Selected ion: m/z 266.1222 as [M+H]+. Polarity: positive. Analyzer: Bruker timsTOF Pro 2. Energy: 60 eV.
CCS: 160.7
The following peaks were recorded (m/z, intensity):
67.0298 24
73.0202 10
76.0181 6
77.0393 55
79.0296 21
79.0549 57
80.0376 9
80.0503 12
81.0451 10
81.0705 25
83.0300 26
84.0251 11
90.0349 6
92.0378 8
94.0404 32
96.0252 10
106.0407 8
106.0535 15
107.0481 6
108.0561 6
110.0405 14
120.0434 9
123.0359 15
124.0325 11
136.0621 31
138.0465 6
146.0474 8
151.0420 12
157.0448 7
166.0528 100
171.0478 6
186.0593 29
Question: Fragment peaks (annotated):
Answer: 186.0593 C6H6F2N5+, 166.0528 C6H5FN5+, 151.0420 C6H4FN4+, 136.0621 C5H6N5+, 81.0705 C6H9+, 80.0503 C5H6N+, 79.0549 C6H7+, 77.0393 C6H5+
Question: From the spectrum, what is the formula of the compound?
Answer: C12H13F2N5
Question: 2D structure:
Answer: FC(F)c1nnc2ccc(NC3CC=CCC3)nn12
Question: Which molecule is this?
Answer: N-(cyclohex-3-en-1-yl)-3-(difluoromethyl)-[1,2,4]triazolo[4,3-b]pyridazin-6-amine
